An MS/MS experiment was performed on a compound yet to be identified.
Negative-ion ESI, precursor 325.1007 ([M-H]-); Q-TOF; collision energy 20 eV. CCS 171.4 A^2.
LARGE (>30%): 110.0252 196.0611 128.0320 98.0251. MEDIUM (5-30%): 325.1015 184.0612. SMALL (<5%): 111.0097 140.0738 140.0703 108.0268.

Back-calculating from [M-H]-, 325.1007 + 1.0073 yields a neutral mass of 326.1080 Da.
64 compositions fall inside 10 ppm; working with C15H16F2N2O4 (+0.5 ppm; RDBE 8).
Peak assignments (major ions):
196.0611 C9H10NO4-, loss of C6H5F2N
184.0612 C8H10NO4-, loss of C7H5F2N
128.0320 C6H4F2N-, loss of C9H11NO4
110.0252 C5H4NO2-, loss of C10H11F2NO2
98.0251 C4H4NO2-, loss of C11H11F2NO2
The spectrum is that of 4-{[1-(3,5-difluorophenyl)-5-oxopyrrolidin-3-yl]formamido}butanoic acid, C15H16F2N2O4, SMILES O=C(O)CCCNC(=O)C1CC(=O)N(c2cc(F)cc(F)c2)C1.
